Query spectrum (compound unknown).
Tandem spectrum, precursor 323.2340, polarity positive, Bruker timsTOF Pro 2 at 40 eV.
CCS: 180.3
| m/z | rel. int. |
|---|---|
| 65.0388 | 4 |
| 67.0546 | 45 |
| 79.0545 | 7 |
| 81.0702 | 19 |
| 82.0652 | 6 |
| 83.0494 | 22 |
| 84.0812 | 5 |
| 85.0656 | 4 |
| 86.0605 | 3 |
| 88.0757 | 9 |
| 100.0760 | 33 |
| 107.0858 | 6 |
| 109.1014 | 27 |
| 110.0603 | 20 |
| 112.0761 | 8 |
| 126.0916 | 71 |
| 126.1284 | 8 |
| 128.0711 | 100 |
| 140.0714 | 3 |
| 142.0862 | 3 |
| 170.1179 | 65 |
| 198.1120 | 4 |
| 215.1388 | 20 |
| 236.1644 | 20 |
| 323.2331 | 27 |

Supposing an [M+H]+ ion, M works out to 323.2340 - 1.0073 = 322.2267 Da.
With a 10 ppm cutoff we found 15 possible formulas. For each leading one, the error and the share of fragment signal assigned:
C11H30N8OS +1.2 ppm, 73%
C18H30N2O3 +3.4 ppm, 100%
C12H31N6O2P +6.6 ppm, 92%
C11H27FN8O2 +8.1 ppm, 92%
On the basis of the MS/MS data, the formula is C18H30N2O3 (+3.4 ppm; 5 rings and double bonds).
What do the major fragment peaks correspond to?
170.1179 C9H16NO2+, loss of C9H15NO
128.0711 C6H10NO2+, loss of C12H21NO
126.0916 C7H12NO+, loss of C11H19NO2
109.1014 C8H13+, loss of C10H18N2O3
100.0760 C5H10NO+, loss of C13H21NO2; methylene-morpholinium
83.0494 C5H7O+, loss of C13H24N2O2
67.0546 C5H7+, loss of C13H24N2O3
Hence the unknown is O=C(NCC1(CC2CC2)CC1)C1CCC(CN2CCOCC2)O1, corresponding to C18H30N2O3.
Chiral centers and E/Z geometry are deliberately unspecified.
